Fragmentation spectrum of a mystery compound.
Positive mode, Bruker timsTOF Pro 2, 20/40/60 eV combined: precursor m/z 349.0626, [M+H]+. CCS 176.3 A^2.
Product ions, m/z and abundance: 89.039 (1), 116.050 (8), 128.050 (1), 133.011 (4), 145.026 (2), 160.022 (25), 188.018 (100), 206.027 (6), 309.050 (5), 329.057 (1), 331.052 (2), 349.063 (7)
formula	C17H11F3N2OS
groups	amide; benzene ring; thiazole; trifluoromethyl
smiles	O=C(Nc1ccccc1C(F)(F)F)c1csc(-c2ccccc2)n1
name	2-phenyl-N-[2-(trifluoromethyl)phenyl]-1,3-thiazole-4-carboxamide
